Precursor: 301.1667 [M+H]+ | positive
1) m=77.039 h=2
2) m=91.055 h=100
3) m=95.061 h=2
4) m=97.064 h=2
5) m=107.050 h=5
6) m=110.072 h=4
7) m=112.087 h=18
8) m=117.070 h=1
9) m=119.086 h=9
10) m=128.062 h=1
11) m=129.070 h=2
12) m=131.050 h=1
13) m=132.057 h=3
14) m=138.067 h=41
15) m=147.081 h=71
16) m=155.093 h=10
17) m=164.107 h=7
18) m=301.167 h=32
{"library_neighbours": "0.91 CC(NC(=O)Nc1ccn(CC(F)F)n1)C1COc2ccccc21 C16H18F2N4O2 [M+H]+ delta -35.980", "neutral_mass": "300.1586", "candidate_formulas": "C13H21FN4O3 (-1.2 ppm), C16H20N4O2 (+2.7 ppm), C12H25FO7 (+3.3 ppm), C15H25ClN2O2 (-3.4 ppm), C13H26F2O3S (+7.8 ppm); 25 CHNOPSFCl formulas within 10 ppm", "formula": "C16H20N4O2", "fragments": "147.081 C10H11O+; 138.067 C6H8N3O+; 91.055 C7H7+", "diagnostic_ions": "91.055 = benzyl/tropylium; 77.039 = phenyl", "smiles": "Cc1cc(NC(=O)NC(C)C2COc3ccccc32)nn1C", "name": "1-[1-(2,3-dihydro-1-benzofuran-3-yl)ethyl]-3-(1,5-dimethyl-1H-pyrazol-3-yl)urea", "instrument": "Bruker timsTOF Pro 2", "collision_energy": "stepped 20/40/60 eV", "ccs": "172.7"}
